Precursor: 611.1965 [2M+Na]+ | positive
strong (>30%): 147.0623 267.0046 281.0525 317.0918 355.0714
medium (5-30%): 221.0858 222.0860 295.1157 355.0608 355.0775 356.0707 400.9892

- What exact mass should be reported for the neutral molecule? 294.1038
- Suggest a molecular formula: C14H18N2O3S
- Which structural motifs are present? ester; amide; methoxy; thiazole
- Resolved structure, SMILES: O=C(NC1(c2nccs2)CCCC1)C1CC1C(=O)OC
- Chemical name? methyl 2-{[1-(1,3-thiazol-2-yl)cyclopentyl]carbamoyl}cyclopropane-1-carboxylate
- MS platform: Bruker timsTOF Pro 2
- Energy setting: 40 eV
- CCS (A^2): 230.6
